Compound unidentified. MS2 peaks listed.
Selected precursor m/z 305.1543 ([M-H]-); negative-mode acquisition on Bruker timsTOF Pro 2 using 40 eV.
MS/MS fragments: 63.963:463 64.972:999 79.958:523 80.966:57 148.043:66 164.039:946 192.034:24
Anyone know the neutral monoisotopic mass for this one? 306.1613
Parent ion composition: C13H25N2O4S-
What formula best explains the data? C13H26N2O4S
Equivalents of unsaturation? 2
Structure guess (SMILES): CCC(C)C(NS(=O)(=O)N(C)C1CCCCC1)C(=O)O
Annotated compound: (2S,3S)-2-{[cyclohexyl(methyl)sulfamoyl]amino}-3-methylpentanoic acid
